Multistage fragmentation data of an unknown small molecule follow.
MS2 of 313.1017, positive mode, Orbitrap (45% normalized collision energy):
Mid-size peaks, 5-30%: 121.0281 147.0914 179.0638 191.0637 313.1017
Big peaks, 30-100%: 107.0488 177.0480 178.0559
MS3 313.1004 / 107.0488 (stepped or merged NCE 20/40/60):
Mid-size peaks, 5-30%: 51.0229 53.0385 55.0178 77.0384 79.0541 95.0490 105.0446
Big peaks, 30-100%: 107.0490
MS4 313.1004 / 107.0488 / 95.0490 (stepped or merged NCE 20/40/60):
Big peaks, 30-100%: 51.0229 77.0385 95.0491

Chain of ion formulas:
C17H17N2O2S+, minus C10H10N2OS gives C7H7O+, minus C gives C6H7O+
Adduct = [M+H]+
Formula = C17H16N2O2S
Smiles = Cc1cc2[nH]c(SCC(=O)c3ccc(O)cc3)nc2cc1C
